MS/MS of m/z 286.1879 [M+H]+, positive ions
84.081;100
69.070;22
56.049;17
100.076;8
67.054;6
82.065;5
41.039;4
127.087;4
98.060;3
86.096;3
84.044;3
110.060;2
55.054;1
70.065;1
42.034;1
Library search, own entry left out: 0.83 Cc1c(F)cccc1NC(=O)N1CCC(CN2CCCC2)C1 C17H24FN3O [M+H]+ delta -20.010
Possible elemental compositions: C12H23N5O3 (+1.9 ppm), C9H24FN5O4 (-2.1 ppm), C10H25F2N5S (+2.6 ppm); 4 CHNOPSFCl formulas within 5 ppm
Which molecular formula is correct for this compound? C12H23N5O3
Which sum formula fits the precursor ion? C12H24N5O3+
Proposed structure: CC1(CCCNC(=O)NCCCCC(N)C(=O)O)N=N1
Name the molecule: DiZPK
MS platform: Orbitrap ID-X
CE: 60% (normalized)
